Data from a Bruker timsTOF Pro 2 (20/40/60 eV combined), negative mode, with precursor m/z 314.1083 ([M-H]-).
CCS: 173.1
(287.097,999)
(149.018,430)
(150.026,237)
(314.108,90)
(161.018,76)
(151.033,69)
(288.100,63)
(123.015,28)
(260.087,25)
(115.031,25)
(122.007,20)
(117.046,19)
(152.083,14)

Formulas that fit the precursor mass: C15H23ClNO2P (+0.3 ppm), C15H17N5OS (+0.6 ppm), C14H19ClFN3O2 (+1.9 ppm), C20H14FN3 (-5.1 ppm), C11H23ClFN3O2S (-8.8 ppm); 41 CHNOPSFCl formulas within 10 ppm
Give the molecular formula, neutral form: C15H17N5OS
Assign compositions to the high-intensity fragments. 287.097 C14H15N4OS-; 161.018 C8H5N2S-; 150.026 C7H6N2S-; 149.018 C7H5N2S-
What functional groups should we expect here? amide; nitrile; thiophene; pyrazole
Molecular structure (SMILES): Cc1n[nH]c(C)c1CC(=O)N1CCc2c(sc(N)c2C#N)C1
